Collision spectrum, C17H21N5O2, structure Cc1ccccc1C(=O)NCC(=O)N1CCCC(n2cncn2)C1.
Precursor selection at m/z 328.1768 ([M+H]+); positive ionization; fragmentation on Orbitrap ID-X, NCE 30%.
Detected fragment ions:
strong (>30%): 84.0805 [C5H10N+] 119.0490 [C8H7O+] 153.1135 [C7H13N4+]
medium (5-30%): 176.0709 [C10H10NO2+] 222.1245
